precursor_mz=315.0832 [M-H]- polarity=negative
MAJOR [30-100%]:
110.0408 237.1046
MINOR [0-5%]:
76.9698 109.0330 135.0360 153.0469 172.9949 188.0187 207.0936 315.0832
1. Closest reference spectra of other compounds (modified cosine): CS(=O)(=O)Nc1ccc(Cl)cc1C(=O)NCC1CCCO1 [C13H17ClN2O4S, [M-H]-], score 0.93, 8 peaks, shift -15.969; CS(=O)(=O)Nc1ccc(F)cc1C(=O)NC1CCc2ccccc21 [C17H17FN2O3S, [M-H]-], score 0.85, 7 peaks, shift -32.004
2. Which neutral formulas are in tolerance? C9H16F3N4O3P (-2.3 ppm), C13H17FN2O4S (+3.7 ppm), C9H17FN2O9 (-4.2 ppm); 32 CHNOPSFCl formulas within 5 ppm
3. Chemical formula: C13H17FN2O4S
4. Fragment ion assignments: 237.1046 C12H14FN2O2-; 110.0408 C6H5FN-
5. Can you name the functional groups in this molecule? amide, aniline nitrogen, sulfonamide, benzene ring, aryl fluoride
6. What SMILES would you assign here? CS(=O)(=O)Nc1ccc(F)cc1C(=O)NC1CCOCC1
7. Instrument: Orbitrap ID-X
8. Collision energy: NCE 45
